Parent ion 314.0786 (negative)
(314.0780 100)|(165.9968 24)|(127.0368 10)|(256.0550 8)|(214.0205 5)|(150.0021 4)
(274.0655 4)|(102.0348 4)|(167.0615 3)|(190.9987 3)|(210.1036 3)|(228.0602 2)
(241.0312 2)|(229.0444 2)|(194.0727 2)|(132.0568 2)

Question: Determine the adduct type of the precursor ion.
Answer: [M-H]-
Question: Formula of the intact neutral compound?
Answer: C13H15F2N3O2S
Question: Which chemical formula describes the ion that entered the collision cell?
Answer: C13H14F2N3O2S-
Question: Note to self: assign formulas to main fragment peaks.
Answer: 274.0655 C13H12N3O2S-, 256.0550 C13H10N3OS-, 190.9987 C7H5F2O2S-, 165.9968 C7H4NO2S-, 150.0021 C7H4NOS-, 127.0368 C7H5F2-
Question: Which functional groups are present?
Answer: sulfonamide; benzene ring; pyrazole
Question: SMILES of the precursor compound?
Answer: Cn1cc(CCNS(=O)(=O)c2ccccc2C(F)F)cn1
Question: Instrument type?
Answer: Bruker timsTOF Pro 2
Question: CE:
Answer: 20/40/60 eV combined
Question: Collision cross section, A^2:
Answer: 167.0
